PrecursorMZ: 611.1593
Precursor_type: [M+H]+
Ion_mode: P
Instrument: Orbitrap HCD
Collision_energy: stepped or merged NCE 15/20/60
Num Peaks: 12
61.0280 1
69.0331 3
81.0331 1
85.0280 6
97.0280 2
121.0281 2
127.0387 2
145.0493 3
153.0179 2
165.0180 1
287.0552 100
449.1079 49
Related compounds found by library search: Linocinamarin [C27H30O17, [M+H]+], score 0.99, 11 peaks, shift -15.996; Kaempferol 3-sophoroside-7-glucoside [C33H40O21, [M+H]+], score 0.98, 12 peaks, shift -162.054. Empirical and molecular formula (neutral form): C27H30O16. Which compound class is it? Flavonoids. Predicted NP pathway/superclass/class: Shikimates and Phenylpropanoids; Flavonoids. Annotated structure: O=c1c(OC2OC(CO)C(O)C(O)C2O)c(-c2ccc(O)cc2)oc2cc(OC3OC(CO)C(O)C(O)C3O)cc(O)c12. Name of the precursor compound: Kaempferol 3,7-diglucoside. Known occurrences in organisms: Vicia faba, Trigonella foenum-graecum, Wisteria floribunda and 11 more.
